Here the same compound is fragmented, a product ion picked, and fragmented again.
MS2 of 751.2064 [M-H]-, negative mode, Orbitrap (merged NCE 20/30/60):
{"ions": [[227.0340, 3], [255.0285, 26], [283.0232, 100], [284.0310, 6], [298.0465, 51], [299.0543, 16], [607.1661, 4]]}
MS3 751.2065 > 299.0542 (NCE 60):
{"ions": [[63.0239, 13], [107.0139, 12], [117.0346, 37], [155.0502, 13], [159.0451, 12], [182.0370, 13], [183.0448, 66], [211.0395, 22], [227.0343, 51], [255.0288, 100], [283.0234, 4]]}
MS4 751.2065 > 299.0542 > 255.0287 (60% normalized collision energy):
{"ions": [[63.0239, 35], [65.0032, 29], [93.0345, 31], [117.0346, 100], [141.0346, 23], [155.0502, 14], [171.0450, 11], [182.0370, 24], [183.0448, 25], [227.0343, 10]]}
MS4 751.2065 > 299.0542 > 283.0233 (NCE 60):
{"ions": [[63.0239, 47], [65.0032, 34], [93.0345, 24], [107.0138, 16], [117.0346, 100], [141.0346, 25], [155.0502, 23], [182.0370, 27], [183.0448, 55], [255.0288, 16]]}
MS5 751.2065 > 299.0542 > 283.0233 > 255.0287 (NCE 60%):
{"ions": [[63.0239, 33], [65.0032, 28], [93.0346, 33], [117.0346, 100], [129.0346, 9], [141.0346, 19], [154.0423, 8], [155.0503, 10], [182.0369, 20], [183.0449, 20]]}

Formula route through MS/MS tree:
C34H39O19- -(C18H28O13)-> C16H11O6- -(C2H4O)-> C14H7O5-
C34H39O19- -(C18H28O13)-> C16H11O6- -(CH4)-> C15H7O6- -(CO)-> C14H7O5-
formula	C34H40O19
smiles	COc1cc(O)c2c(=O)c(OC3OC(COC(=O)CC(C)(O)CC(=O)O)C(OC4OC(C)C(O)C(O)C4O)C(O)C3O)c(-c3ccc(O)cc3)oc2c1
